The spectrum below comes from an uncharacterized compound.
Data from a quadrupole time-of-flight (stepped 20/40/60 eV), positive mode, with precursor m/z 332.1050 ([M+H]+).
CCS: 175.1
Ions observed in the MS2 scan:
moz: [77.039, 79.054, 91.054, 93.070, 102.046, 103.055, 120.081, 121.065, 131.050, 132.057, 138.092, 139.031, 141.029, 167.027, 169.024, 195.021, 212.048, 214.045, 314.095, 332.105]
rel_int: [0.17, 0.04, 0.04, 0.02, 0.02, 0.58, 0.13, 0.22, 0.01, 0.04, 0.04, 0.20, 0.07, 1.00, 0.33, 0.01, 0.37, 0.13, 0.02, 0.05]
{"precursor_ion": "C18H19ClNO3+", "formula": "C18H18ClNO3", "groups": "amide; alcohol; benzene ring; aryl chloride", "smiles": "Clc1cc2c(c(CC(=O)NC(CO)c3ccccc3)c1)OCC2"}
